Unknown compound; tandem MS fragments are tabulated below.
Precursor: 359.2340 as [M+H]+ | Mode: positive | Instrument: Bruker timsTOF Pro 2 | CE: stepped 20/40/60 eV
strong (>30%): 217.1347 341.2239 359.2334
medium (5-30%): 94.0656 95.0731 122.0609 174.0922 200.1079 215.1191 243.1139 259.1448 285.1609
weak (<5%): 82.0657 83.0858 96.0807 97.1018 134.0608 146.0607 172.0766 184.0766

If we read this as [M+H]+, the neutral should be 359.2340 - 1.0073 = 358.2267 Da.
28 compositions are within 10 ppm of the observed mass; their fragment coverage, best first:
C21H30N2O3 +3.0 ppm, 99%
C11H28F2N8O3 +4.1 ppm, 80%
C12H32FN6O3P +2.7 ppm, 78%
Scoring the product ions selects C21H30N2O3 (mass error +3.0 ppm, RDBE 8).
Fragment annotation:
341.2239 C21H29N2O2+, loss of water (H2O)
243.1139 C14H15N2O2+, loss of C7H16O
217.1347 C13H17N2O+, loss of C8H14O2
200.1079 C13H14NO+, loss of C8H17NO2
174.0922 C11H12NO+, loss of C10H19NO2
122.0609 C7H8NO+, loss of C14H23NO2
94.0656 C6H8N+, loss of C15H23NO3
Portions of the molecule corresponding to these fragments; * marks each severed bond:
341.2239 *C(CC(=O)N1CCC(c2nc3cccc(C)c3o2)CC1)CC(C)(C)C
243.1139 *C(=O)N1CCC(c2nc3cccc(C)c3o2)CC1
217.1347 *N1CCC(c2nc3cccc(C)c3o2)CC1
200.1079 *CCC(CC*)c1nc2cccc(C)c2o1
ID: C1CC(c2nc3cccc(C)c3o2)CCN1C(=O)CC(O)CC(C)(C)C  FORMULA: C21H30N2O3
